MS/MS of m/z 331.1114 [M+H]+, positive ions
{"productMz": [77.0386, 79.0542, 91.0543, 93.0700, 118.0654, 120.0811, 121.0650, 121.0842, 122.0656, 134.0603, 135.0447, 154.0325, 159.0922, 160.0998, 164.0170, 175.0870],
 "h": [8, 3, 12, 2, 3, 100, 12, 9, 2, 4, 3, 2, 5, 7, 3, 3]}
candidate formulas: C15H12F2N6O (+0.2 ppm), C17H18N2O3S (+0.9 ppm), C22H15FO2 (-4.5 ppm), C10H15FN8O2S (+5.6 ppm), C9H15ClN10O2 (-8.1 ppm); 72 CHNOPSFCl formulas within 10 ppm
formula: C17H18N2O3S
fragments: 160.0998 C10H12N2+; 159.0922 C10H11N2+; 120.0811 C8H10N+; 118.0654 C8H8N+; 91.0543 C7H7+; 77.0386 C6H5+
diagnostic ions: 77.0386 = phenyl
smiles: COc1ccccc1S(=O)(=O)N(CCC#N)c1cccc(C)c1
instrument: Bruker timsTOF Pro 2
collision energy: 40 eV
ccs: 173.2
